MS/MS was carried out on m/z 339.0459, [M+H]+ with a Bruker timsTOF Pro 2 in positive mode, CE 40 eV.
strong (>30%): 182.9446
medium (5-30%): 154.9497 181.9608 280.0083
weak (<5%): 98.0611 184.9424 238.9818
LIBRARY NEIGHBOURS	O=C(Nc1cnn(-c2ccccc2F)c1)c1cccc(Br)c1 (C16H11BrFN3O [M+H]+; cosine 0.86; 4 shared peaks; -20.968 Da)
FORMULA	C13H15BrN4O2
GROUPS	amide; secondary amine; benzene ring; aryl bromide
SMILES	CC(CC(N)=O)NCc1noc(-c2cccc(Br)c2)n1
